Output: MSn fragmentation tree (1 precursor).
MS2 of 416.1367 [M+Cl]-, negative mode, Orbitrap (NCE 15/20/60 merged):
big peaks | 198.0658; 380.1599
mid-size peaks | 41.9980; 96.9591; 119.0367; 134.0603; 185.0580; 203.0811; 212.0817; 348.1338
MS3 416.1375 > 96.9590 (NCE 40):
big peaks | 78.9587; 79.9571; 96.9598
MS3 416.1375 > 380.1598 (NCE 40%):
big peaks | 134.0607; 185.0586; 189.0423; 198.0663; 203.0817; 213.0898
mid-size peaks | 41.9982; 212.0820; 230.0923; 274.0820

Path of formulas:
C21H23ClN3O4- -(ClH)-> C21H22N3O4-
1. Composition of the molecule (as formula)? C21H23N3O4
2. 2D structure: COC(=O)C(Cc1ccccc1)NC(=O)c1cc(C(C)C)nc2onc(C)c12
3. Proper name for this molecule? EiM08-20111
